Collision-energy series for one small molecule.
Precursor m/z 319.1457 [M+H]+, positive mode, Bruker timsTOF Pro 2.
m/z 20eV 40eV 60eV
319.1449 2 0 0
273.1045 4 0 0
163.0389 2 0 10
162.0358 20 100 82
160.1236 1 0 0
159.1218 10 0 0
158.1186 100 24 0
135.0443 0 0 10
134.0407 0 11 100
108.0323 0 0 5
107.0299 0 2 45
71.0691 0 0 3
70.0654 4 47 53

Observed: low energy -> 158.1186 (C8H16NO2+) base peak; high energy -> 134.0407 (C8H5FN+) base peak.
Fragments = 162.0358 C9H5FNO+, 158.1186 C8H16NO2+, 134.0407 C8H5FN+, 70.0654 C4H8N+
Formula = C17H19FN2O3
Smiles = CCOC(=O)CC1CCCN1C(=O)c1c[nH]c2cc(F)ccc12
